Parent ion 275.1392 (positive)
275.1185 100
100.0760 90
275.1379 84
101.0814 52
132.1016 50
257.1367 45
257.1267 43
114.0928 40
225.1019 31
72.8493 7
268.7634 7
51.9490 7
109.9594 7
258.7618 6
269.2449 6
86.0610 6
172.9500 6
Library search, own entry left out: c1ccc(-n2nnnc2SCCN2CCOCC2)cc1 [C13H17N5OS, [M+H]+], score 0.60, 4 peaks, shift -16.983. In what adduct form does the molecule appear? [M+H]+. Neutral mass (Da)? 274.1317. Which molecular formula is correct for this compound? C15H18N2O3. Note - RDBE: 8. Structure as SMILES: O=C(Cc1ccc(C#N)cc1)N1CC(OC)CC1CO. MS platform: Bruker timsTOF Pro 2. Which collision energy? 20 eV. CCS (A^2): 235.9.
